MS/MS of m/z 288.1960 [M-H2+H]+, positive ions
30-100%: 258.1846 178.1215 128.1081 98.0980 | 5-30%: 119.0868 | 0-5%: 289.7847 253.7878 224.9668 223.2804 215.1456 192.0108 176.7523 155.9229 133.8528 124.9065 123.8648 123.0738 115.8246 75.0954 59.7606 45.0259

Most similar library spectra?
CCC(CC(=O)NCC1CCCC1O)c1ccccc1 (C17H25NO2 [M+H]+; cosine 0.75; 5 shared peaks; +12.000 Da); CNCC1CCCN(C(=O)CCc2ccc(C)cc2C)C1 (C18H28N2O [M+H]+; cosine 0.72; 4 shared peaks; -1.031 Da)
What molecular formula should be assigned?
C18H27NO2
Product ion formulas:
215.1456 C15H19O+, 128.1081 C7H14NO+, 119.0868 C9H11+, 98.0980 C6H12N+
Ring/double-bond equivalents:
6
Annotation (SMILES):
COC1CCCCC1NC(=O)CCc1ccc(C)cc1C
Instrument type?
Bruker timsTOF Pro 2
CE:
20 eV
CCS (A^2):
163.6
